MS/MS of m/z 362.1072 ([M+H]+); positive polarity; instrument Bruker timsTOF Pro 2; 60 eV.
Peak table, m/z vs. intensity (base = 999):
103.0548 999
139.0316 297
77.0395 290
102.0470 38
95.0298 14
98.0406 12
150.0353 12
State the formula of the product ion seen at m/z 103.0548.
C8H7+
Q: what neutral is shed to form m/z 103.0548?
C10H11ClFN3O2
What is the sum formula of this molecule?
C18H17ClFN3O2
Elucidated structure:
CC(NCc1nc(COc2ccc(F)cc2)no1)c1ccccc1Cl
